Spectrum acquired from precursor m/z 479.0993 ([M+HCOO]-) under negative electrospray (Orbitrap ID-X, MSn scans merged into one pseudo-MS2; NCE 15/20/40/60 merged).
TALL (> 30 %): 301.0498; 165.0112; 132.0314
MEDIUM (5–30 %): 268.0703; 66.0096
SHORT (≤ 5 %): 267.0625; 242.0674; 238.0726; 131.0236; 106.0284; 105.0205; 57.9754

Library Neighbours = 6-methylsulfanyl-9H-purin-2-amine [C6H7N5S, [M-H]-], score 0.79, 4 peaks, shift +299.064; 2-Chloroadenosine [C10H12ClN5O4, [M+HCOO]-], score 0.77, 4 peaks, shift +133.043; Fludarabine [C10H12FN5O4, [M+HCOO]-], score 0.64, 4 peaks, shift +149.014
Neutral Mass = 434.1009
Candidate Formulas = C17H18N6O6S (+0.6 ppm), C24H18O8 (+2.1 ppm), C12H24ClF5N4OS2 (+2.5 ppm), C12H13F3N10O5 (-2.7 ppm); 145 CHNOPSFCl formulas within 5 ppm
Formula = C17H18N6O6S
Groups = alcohol, nitro, thioether, benzene ring, imidazole, pyrimidine
Smiles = Nc1nc(SCc2ccc([N+](=O)[O-])cc2)c2ncn(C3OC(CO)C(O)C3O)c2n1
Name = NBTGR
